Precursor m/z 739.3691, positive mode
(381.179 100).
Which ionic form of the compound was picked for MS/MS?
[2M+Na]+
Predicted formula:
C20H26N2O4
MS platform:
Bruker timsTOF Pro 2
Which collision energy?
40 eV
Collision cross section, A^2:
271.5
